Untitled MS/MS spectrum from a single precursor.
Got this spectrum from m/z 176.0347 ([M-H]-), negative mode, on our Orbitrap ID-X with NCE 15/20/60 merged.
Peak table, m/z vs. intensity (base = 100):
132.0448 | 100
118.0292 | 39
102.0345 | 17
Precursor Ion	C9H6NO3-
Neutral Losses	CO2 (carbon dioxide) to 132.0448
Formula	C9H7NO3
Groups	carboxylic acid, benzene ring
Smiles	O=C(O)Cc1noc2ccccc12
